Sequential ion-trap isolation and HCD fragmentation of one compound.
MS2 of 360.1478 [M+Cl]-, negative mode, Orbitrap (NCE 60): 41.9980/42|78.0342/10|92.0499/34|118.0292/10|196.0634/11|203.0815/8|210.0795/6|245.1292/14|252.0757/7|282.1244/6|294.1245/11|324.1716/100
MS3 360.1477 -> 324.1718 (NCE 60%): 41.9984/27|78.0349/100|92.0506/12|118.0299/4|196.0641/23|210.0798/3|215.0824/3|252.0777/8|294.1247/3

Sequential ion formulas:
C19H23ClN3O2- -(ClH)-> C19H22N3O2-
Q: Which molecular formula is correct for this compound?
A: C19H23N3O2
Q: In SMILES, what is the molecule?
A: CCCN(CCC)C(=O)c1ccc(NC(=O)c2ccncc2)cc1
